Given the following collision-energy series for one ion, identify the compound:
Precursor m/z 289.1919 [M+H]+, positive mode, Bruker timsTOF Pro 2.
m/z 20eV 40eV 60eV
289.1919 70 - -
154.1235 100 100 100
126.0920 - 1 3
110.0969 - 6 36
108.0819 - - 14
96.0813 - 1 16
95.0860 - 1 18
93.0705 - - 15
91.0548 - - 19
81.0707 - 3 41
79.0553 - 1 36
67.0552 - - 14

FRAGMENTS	154.1235 C9H16NO+; 110.0969 C7H12N+; 108.0819 C7H10N+; 96.0813 C6H10N+; 95.0860 C7H11+; 93.0705 C7H9+; 91.0548 C7H7+; 81.0707 C6H9+
FORMULA	C17H24N2O2
SMILES	C1CC2(CCOCC2)CN1CC(=O)Nc1ccc(C)cc1
